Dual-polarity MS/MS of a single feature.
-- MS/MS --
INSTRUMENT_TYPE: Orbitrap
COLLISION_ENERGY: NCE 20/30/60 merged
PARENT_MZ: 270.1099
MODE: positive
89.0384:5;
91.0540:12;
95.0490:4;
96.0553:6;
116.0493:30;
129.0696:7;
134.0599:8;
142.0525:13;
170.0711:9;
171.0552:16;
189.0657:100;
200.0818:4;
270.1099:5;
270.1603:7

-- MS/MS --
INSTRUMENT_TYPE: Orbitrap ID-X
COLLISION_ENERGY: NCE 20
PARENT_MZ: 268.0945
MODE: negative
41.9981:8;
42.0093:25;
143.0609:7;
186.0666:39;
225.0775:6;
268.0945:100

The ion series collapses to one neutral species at 269.1026 from 270.1099 as [M+H]+, 269.1018 from 268.0945 as [M-H]-.
{"formula": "C12H11N7O", "fragments": "from the [M+H]+ precursor, 200.0818 C11H10N3O+, 171.0552 C10H7N2O+, 170.0711 C10H8N3+, 142.0525 C9H6N2+, 96.0553 C4H6N3+", "smiles": "O=C(NCc1nn[nH]n1)c1ccn(-c2ccccc2)n1"}
